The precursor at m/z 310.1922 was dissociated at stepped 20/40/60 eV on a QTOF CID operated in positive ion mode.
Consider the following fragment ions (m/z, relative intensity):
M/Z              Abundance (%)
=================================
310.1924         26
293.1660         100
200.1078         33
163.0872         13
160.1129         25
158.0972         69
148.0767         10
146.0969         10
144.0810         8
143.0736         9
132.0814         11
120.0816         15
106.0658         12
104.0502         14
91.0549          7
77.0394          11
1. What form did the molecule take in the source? [M+H]+
2. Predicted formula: C19H23N3O
3. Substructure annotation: amide, aniline nitrogen, benzene ring, pyrrolidine
4. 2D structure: Cc1ccc(C(N)=O)cc1NCC1CCN(c2ccccc2)C1
